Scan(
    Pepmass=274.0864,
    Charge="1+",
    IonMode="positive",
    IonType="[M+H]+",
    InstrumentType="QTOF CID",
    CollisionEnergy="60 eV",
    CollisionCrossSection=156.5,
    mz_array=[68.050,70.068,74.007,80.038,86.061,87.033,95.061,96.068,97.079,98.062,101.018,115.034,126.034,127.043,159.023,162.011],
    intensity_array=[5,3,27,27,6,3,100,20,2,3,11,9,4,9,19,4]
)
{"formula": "C10H15N3O4S", "smiles": "Cc1nc(S(=O)(=O)N2CCC(C(=O)O)C2)cn1C"}
